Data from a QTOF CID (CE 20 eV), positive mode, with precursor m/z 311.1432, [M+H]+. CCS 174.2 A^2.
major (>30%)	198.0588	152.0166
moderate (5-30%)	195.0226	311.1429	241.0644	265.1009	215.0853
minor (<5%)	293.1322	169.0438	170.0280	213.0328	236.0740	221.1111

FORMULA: C15H22N2O3S
SMILES: CCOC(=O)c1nc(CCNC(=O)C(C)C2CC2)sc1C
